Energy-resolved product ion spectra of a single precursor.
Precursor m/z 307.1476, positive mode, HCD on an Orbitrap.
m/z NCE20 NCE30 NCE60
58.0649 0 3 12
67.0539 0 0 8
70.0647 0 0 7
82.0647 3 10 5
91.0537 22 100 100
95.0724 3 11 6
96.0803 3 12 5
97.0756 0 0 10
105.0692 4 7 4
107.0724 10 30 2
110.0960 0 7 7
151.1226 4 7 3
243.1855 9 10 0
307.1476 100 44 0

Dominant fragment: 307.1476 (C16H23N2O2S+) at low energy, 91.0537 (C7H7+) at high energy.
Q: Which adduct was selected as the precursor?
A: [M+H-H2O]+
Q: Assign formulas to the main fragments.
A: 107.0724 C7H9N+, 97.0756 C5H9N2+, 96.0803 C6H10N+, 95.0724 C6H9N+, 91.0537 C7H7+, 58.0649 C3H8N+
Q: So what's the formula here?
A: C16H24N2O3S
Q: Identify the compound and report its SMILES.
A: O=S(=O)(Cc1ccccc1)N1CCN(CC(O)C2CC2)CC1
